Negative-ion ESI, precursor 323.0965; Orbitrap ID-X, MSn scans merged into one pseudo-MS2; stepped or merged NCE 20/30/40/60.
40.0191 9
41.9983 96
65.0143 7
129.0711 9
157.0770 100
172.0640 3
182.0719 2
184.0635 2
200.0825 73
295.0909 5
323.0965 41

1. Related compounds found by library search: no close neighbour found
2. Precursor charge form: [M-H]-
3. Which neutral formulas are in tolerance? C17H16N4OS (-2.2 ppm), C11H18ClF5N2O (+3.1 ppm), C17H13FN4O2 (+4.7 ppm); 31 CHNOPSFCl formulas within 5 ppm
4. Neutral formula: C17H16N4OS
5. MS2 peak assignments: 200.0825 C11H10N3O-; 172.0640 C10H8N2O-; 157.0770 C10H9N2-; 65.0143 C3HN2-; 41.9983 CNO-
6. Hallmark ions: 41.9983 = cyanate
7. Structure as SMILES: Cc1ccc(-c2cc(C(=O)NN=Cc3sccc3C)[nH]n2)cc1
